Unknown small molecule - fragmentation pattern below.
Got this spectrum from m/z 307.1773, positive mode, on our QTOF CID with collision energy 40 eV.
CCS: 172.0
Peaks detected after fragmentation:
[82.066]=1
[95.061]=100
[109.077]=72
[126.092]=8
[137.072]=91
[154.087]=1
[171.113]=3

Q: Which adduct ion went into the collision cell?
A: [M+H]+
Q: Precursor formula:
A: C15H23N4O3+
Q: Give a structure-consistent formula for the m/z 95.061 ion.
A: C5H7N2+
Q: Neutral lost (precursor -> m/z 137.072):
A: C8H14N2O2
Q: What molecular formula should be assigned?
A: C15H22N4O3
Q: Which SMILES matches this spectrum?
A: Cn1ccc(CCC(=O)N2CC3COCCC3(C(N)=O)C2)n1
